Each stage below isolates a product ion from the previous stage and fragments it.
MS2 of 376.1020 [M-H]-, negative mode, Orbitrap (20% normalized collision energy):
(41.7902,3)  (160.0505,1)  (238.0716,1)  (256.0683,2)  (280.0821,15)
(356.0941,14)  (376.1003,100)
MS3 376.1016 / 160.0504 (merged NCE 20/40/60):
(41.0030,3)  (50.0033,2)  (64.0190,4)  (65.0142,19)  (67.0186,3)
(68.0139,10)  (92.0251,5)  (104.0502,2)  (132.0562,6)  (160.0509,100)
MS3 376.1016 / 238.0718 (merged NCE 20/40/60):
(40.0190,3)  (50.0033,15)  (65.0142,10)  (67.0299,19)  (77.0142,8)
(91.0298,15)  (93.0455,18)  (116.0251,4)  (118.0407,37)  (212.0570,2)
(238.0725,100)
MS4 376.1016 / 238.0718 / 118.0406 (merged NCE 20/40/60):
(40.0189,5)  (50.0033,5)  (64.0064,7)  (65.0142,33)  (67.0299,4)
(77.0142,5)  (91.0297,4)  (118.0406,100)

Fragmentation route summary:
C17H13F3N5O2-, minus C9H6N5O2 gives C8H7F3-
C17H13F3N5O2-, minus C5H5F3O gives C12H8N5O-
Question: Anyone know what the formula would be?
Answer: C17H14F3N5O2
Question: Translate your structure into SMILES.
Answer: c1(C(=O)Nc2cccnc2)cnn2c1NC(c1ccco1)CC2C(F)(F)F
